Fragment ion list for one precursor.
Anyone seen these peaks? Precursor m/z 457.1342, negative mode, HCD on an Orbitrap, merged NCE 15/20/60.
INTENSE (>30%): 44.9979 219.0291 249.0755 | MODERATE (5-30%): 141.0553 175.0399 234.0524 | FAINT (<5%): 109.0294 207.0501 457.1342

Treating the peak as [M+HCOO]- leaves a neutral of 457.1342 - 44.9982 = 412.1360 Da.
At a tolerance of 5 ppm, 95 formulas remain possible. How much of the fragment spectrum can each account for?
C18H19F3N4O4 +0.4 ppm, 100%
C16H16N10O4 +1.0 ppm, 100%
C19H24O10 -2.3 ppm, 100%
Parsimony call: C19H24O10 (-2.3 ppm, RDBE 8) beats C16H16N10O4, which covers the fragments equally but needs more heteroatom kinds.
Annotated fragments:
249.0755 C13H13O5-, loss of C7H12O7
234.0524 C12H10O5-, loss of C8H15O7
44.9979 CHO2-, loss of C19H24O10
Explained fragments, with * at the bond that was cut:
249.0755 *Oc1c(OC)cc(C)c2c(OC)c(C)c(=O)oc12
Our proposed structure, COc1cc(C)c2c(OC)c(C)c(=O)oc2c1OC1OC(CO)C(O)C(O)C1O, matches the formula C19H24O10.
